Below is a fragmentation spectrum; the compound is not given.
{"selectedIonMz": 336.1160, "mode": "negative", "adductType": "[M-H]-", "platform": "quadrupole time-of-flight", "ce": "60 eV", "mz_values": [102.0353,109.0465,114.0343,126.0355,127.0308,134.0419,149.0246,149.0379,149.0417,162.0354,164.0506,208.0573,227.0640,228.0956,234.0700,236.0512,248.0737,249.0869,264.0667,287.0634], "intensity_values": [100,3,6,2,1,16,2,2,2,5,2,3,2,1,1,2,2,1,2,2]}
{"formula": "C19H16FN3O2", "smiles": "Cc1cc(F)ccc1C1C(=O)NCCN1C(=O)c1cccc(C#N)c1"}
